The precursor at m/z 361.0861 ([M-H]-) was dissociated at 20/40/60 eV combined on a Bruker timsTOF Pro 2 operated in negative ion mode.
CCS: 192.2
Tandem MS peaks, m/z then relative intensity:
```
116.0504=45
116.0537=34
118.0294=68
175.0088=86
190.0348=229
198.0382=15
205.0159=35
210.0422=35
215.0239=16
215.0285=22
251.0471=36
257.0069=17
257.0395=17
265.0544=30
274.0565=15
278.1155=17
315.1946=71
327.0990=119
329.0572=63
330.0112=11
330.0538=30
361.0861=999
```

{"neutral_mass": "362.0936", "precursor_ion": "C17H17N2O5S-", "fragments": "329.0572 C16H13N2O4S-; 190.0348 C10H8NOS-", "neutral_losses": "CH4O (methanol) to 329.0572", "formula": "C17H18N2O5S", "rdbe": "10", "groups": "carboxylic acid; amide; methoxy; benzene ring; morpholine; thiazole", "smiles": "COc1ccccc1-c1nc(C(=O)N2CCOC(CC(=O)O)C2)cs1"}
